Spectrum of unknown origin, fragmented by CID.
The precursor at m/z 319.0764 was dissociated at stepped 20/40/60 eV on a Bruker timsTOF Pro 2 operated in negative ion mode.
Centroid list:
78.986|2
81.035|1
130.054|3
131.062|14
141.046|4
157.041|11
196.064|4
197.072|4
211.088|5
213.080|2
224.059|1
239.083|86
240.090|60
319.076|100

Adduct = [M-H]-
Formula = C15H16N2O4S
Smiles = c1cc(C(=O)Nc2cccc3c2CCN3S(C)(=O)=O)c(C)o1
